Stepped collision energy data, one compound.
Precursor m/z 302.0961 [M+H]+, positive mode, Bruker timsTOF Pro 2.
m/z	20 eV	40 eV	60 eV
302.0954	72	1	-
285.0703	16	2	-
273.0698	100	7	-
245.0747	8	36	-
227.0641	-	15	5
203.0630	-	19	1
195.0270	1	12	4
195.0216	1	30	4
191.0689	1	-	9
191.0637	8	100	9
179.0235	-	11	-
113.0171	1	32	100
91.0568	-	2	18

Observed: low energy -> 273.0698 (C14H13N2O2S+) base peak; high energy -> 113.0171 (C4H5N2S+) base peak.
Annotate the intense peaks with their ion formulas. 285.0703 C15H13N2O2S+, 273.0698 C14H13N2O2S+, 245.0747 C13H13N2OS+, 227.0641 C13H11N2S+, 203.0630 C11H11N2S+, 195.0216 C8H7N2O2S+, 191.0637 C10H11N2S+, 113.0171 C4H5N2S+. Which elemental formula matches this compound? C15H15N3O2S. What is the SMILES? O=C1CC(C(=O)Nc2nc(Cc3ccccc3)cs2)CN1.
